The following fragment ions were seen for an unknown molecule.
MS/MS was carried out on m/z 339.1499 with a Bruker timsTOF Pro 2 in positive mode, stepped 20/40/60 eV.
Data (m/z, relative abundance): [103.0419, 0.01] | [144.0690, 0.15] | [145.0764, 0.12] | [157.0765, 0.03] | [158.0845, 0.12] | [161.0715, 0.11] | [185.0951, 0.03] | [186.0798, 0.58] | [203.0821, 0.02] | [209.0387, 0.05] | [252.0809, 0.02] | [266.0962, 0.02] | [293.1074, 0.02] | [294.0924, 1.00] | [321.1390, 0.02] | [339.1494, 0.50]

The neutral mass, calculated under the [M+H]+ assumption, is 339.1499 - 1.0073 = 338.1426 Da.
Elemental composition C15H22N4O3S (+4.0 ppm, RDBE 7), picked from 51 formulas within 10 ppm.
MS2 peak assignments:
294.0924 C13H16N3O3S+, loss of dimethylamine or ethylamine (C2H7N)
209.0387 C9H9N2O2S+, loss of C6H14N2O
186.0798 C11H10N2O+, loss of C4H13N2O2S
158.0845 C10H10N2+, loss of C5H13N2O3S
145.0764 C9H9N2+, loss of C6H14N2O3S
144.0690 C9H8N2+, loss of C6H15N2O3S
Here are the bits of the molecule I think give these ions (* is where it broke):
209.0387 *Cc1nc2cc(S(*)(=O)=O)ccc2n1C
186.0798 *C(=O)CCc1nc2cc(*)ccc2n1C
158.0845 *CCc1nc2cc(*)ccc2n1C
145.0764 *Cc1nc2cc(*)ccc2n1C
Identified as CCNC(=O)CCc1nc2cc(S(=O)(=O)N(C)C)ccc2n1C (molecular formula C15H22N4O3S).
